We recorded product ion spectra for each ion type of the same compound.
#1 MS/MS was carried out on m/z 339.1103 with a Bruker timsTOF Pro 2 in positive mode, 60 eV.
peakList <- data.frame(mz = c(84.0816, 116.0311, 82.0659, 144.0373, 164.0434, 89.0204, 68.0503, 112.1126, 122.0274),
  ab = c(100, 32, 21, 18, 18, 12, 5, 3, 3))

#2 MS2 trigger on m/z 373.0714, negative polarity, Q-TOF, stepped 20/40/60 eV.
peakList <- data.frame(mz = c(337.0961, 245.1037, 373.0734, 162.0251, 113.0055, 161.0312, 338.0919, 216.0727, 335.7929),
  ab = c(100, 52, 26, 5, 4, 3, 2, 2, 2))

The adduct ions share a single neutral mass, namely 338.1030 from 339.1103 as [M+H]+; 338.1020 from 373.0714 as [M+Cl]-.
Formula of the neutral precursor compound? C12H17F3N4O2S. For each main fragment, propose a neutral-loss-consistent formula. from the [M+Cl]- precursor, 337.0961 C12H16F3N4O2S-. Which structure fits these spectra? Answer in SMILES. CCS(=O)(=O)N1CCC(Nc2ccc(C(F)(F)F)nn2)CC1.
